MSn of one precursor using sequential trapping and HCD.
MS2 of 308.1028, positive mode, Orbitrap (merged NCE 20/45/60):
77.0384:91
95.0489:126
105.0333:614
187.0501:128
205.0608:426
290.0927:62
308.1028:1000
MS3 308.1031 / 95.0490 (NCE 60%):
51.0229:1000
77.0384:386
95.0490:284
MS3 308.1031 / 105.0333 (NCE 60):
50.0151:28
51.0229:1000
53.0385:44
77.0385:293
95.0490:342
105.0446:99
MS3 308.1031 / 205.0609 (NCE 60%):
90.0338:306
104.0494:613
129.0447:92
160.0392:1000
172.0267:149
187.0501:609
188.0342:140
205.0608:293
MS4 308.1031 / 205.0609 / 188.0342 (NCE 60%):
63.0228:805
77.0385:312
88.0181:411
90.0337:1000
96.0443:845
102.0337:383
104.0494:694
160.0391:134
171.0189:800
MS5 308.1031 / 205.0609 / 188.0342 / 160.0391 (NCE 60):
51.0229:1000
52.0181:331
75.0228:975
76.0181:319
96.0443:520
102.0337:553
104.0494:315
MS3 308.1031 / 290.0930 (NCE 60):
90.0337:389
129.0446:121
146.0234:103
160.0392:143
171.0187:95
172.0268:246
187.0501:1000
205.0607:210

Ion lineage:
C17H14N3O3+, minus C10H9N3O2 gives C7H5O+
C17H14N3O3+, minus H2O gives C17H12N3O2+
1. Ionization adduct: [M+H]+
2. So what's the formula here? C17H13N3O3
3. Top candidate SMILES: Cc1nc(NC(=O)c2ccccc2)nc2cc3c(cc12)OCO3
